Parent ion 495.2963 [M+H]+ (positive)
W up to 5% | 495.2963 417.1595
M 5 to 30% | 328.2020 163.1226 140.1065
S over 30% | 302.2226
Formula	C28H38N4O4
Fragments	328.2020 C19H26N3O2+, 302.2226 C18H28N3O+, 140.1065 C8H14NO+
Smiles	CCOC(=O)c1c(C)[nH]c(C(=O)N2CCC(C(C)C(=O)N3CCN(c4ccccc4)CC3)CC2)c1C
Instrument	Orbitrap ID-X
Collision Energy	NCE 20%
